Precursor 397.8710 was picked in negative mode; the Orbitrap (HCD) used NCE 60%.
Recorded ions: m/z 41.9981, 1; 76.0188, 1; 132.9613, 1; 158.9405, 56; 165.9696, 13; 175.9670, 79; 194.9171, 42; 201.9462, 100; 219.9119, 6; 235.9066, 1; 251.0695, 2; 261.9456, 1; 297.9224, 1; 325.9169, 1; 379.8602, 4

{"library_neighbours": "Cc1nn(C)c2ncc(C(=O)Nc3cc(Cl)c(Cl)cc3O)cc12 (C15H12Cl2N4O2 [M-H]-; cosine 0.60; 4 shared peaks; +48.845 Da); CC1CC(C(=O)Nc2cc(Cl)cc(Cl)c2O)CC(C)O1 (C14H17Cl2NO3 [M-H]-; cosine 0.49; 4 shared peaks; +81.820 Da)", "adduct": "[M-H]-", "formula": "C13H6Cl5NO3", "precursor_ion": "C13H5Cl5NO3-", "fragments": "201.9462 C7H2Cl2NO2-; 194.9171 C6H2Cl3O-; 175.9670 C6H4Cl2NO-; 165.9696 C7HClNO2-; 158.9405 C6HCl2O-", "class": "Benzenoids > Benzene and substituted derivatives > Anilides", "smiles": "O=C(Nc1cc(Cl)cc(Cl)c1O)c1c(O)c(Cl)cc(Cl)c1Cl", "name": "Oxyclozanide"}
